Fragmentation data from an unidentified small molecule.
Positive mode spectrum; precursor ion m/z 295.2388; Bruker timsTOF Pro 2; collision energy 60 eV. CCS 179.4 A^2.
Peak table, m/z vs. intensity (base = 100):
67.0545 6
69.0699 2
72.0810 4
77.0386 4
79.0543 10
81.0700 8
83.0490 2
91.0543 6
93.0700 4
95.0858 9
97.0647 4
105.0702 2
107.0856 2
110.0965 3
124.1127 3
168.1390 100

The [M+H]+ assignment implies a neutral mass of 295.2388 - 1.0073 = 294.2315 Da.
For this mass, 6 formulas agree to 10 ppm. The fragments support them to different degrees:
C10H30N8S +0.4 ppm, 3%
C17H30N2O2 +2.7 ppm, 100%
C10H27FN8O +7.9 ppm, 3%
C12H28F2N6 -9.6 ppm, 3%
Checked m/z 168.1390 again - fits C10H18NO+ under C17H30N2O2, nothing fits under C10H30N8S.
On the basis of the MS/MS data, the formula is C17H30N2O2 (+2.7 ppm; 4 rings and double bonds).
Fragment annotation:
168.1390 C10H18NO+, loss of C7H13NO
95.0858 C7H11+, loss of C10H20N2O2
81.0700 C6H9+, loss of C11H22N2O2
79.0543 C6H7+, loss of C11H24N2O2
67.0545 C5H7+, loss of C12H24N2O2
Give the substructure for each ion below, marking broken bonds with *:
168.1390 *C(C)N1CCC2(CCOCC2)C1
81.0700 *C1CCCCC1
67.0545 *CCCCC*
So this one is N-cyclohexyl-2-{8-oxa-2-azaspiro[4.5]decan-2-yl}propanamide, C17H30N2O2, with SMILES CC(C(=O)NC1CCCCC1)N1CCC2(CCOCC2)C1.
